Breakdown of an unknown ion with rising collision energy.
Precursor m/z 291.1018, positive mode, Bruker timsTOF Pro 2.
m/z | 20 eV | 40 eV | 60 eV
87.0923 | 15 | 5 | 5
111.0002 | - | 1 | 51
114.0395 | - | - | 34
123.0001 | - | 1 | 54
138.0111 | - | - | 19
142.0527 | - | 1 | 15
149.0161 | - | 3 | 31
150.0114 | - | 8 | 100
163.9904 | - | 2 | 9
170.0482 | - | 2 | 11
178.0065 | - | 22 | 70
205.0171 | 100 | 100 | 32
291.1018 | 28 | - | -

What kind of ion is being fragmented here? [M+H]+
What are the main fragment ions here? 205.0171 C10H6ClN2O+; 142.0527 C9H6N2+; 111.0002 C6H4Cl+; 87.0923 C4H11N2+
Molecular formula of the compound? C14H15ClN4O
Which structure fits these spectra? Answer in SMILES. NC1CCN(C(=O)c2c[nH]nc2-c2ccccc2Cl)C1
